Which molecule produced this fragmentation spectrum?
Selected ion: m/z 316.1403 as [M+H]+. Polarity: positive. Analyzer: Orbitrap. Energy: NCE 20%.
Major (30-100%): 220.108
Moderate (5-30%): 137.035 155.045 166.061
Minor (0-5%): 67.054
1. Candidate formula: C15H17N5O3
2. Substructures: amide, piperidine
3. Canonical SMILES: Cn1nc(C(=O)N2CCCC(Oc3cccnn3)C2)ccc1=O
